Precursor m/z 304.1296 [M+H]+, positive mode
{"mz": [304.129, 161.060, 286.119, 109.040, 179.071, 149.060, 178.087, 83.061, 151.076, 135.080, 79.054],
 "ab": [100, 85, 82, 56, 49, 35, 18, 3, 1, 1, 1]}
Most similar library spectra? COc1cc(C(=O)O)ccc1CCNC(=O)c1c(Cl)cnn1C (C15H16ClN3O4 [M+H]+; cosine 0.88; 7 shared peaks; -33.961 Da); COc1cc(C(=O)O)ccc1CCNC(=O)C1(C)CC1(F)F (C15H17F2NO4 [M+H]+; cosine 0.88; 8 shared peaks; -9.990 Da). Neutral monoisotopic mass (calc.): 303.1219. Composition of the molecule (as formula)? C15H17N3O4. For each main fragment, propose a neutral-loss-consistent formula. 286.119 C15H16N3O3+, 161.060 C10H9O2+, 109.040 C5H5N2O+. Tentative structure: COc1cc(C(=O)O)ccc1CCNC(=O)c1ccnn1C. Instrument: Bruker timsTOF Pro 2. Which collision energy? 20 eV. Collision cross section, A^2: 168.9.
